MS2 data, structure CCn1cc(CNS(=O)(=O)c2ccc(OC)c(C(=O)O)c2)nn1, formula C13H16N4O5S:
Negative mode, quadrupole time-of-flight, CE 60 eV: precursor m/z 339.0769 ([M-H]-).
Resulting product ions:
m/z;интенсивность (%);отнесение
78.9729;17;HNO2S-
92.0500;51;
104.0501;17;
107.0373;100;C4H3N4-
107.0496;46;C7H7O-
156.0124;55;C6H6NO2S-
170.9990;37;C4H3N4O2S-
186.0226;31;C7H8NO3S-
CCS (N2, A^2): 169.3
